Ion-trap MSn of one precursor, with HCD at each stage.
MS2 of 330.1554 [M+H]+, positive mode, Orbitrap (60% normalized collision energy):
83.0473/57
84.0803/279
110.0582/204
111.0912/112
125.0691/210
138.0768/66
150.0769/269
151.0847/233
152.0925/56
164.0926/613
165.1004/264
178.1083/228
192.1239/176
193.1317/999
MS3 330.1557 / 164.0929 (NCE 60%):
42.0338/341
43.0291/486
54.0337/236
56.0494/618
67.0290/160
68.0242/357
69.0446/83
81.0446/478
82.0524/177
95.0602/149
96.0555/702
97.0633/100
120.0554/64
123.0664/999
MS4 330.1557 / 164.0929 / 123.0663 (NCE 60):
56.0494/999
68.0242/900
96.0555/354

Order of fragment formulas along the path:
C16H20N5O3+, minus C9H10O3 gives C7H10N5+, minus C2H3N gives C5H7N4+
{"formula": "C16H19N5O3", "smiles": "Nc1nc(COc2ccc3c(c2)OCO3)nc(N2CCCCC2)n1"}
